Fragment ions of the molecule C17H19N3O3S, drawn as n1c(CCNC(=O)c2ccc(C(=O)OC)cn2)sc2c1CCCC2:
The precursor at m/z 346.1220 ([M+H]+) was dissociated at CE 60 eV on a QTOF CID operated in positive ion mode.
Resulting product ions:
over 30%: 138.0378 [C7H8NS+] / 166.0693 [C9H12NS+]. 5 to 30%: 77.0386 / 79.0543 / 113.0424 / 136.0399 [C7H6NO2+] / 168.0662. up to 5%: 70.9949 / 85.0107 / 124.0217 [C6H6NS+] / 140.0339.
Ion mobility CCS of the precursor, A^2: 185.5
